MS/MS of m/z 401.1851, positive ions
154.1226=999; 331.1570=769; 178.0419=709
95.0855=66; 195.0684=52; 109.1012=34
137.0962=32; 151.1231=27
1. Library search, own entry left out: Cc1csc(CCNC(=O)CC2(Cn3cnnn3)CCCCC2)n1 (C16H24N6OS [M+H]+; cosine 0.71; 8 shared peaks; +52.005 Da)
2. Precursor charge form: [M+H]+
3. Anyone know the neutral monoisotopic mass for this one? 400.1778
4. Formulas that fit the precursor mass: C20H25ClN6O (0.0 ppm), C17H34ClO6P (-0.8 ppm), C25H27ClF2 (+2.2 ppm), C18H30ClN4O2P (-4.2 ppm), C16H31F2N2O3PS (+4.3 ppm); 55 CHNOPSFCl formulas within 5 ppm
5. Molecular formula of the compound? C20H25ClN6O
6. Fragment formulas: 331.1570 C19H24ClN2O+; 195.0684 C10H12ClN2+; 178.0419 C10H9ClN+; 154.1226 C9H16NO+; 137.0962 C9H13O+; 109.1012 C8H13+; 95.0855 C7H11+
7. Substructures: amide; benzene ring; indole; aryl chloride
8. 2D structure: O=C(CC1(Cn2cnnn2)CCCCC1)NCCc1c[nH]c2ccc(Cl)cc12
9. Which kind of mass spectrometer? Orbitrap ID-X
10. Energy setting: 30% (normalized)
